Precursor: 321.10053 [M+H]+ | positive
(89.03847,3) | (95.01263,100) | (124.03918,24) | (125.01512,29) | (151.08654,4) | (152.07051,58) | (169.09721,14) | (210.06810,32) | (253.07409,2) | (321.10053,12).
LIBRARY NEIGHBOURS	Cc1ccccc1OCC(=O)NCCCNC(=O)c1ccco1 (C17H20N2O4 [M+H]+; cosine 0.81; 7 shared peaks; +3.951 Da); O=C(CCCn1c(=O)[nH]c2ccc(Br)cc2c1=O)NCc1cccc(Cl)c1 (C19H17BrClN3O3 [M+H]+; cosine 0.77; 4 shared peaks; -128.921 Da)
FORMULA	C16H17ClN2O3
FRAGMENTS	210.06810 C11H13ClNO+, 169.09721 C8H13N2O2+, 152.07051 C8H10NO2+, 151.08654 C8H11N2O+, 125.01512 C7H6Cl+, 124.03918 C6H6NO2+, 95.01263 C5H3O2+
SMILES	O=C(Cc1ccc(Cl)cc1)NCCCNC(=O)c1ccco1
INSTRUMENT	Orbitrap ID-X, MSn scans merged into one pseudo-MS2
COLLISION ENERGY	stepped or merged NCE 20/30/40/60
